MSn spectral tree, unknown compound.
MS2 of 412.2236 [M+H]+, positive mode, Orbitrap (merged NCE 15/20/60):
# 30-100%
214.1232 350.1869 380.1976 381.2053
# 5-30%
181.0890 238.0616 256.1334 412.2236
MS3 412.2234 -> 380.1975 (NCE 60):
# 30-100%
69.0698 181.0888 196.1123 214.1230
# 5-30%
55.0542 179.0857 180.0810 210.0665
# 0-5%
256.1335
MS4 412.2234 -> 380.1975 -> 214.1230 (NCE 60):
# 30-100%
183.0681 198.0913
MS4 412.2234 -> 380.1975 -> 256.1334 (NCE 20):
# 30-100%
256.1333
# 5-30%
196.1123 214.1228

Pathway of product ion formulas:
C23H30N3O4+ -(CH4O)-> C22H26N3O3+ -(C8H10N2O2)-> C14H16NO+
C23H30N3O4+ -(CH4O)-> C22H26N3O3+ -(C6H8N2O)-> C16H18NO2+
Q: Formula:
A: C23H29N3O4
Q: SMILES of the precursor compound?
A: C=CC(C)(C)C12C=C(OC)C(=O)N3C(C(C)C)C(=O)NC31N(OC)c1ccccc12
